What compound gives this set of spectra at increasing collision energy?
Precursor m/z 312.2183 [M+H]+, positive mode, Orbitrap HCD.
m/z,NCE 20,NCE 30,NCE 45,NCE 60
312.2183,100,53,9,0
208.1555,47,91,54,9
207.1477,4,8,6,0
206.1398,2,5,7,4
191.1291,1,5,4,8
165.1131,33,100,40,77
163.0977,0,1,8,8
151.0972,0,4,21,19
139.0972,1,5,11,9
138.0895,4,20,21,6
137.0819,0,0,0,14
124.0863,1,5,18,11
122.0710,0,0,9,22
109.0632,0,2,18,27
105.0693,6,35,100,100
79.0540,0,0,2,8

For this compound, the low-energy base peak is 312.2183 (C18H26N5+) and the high-energy base peak is 105.0693 (C8H9+).
fragments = 208.1555 C10H18N5+, 165.1131 C8H13N4+, 151.0972 C7H11N4+, 139.0972 C6H11N4+, 138.0895 C6H10N4+, 137.0819 C6H9N4+, 124.0863 C6H10N3+, 122.0710 C6H8N3+
formula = C18H25N5
smiles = c1ccc(C(C)N2CCN(c3ccc(N(C)C)nn3)CC2)cc1
name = N,N-dimethyl-6-[4-(1-phenylethyl)piperazin-1-yl]pyridazin-3-amine
